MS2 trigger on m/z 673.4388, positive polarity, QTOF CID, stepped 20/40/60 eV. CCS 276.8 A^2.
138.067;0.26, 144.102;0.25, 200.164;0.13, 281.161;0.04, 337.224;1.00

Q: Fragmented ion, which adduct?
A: [2M+H]+
Q: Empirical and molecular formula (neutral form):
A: C17H28N4O3
Q: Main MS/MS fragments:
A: 337.224 C17H29N4O3+, 144.102 C7H14NO2+, 138.067 C6H8N3O+
Q: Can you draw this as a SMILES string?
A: Cc1cc(NC(=O)N2CC(C(=O)OC(C)(C)C)CCC2C)n(C)n1
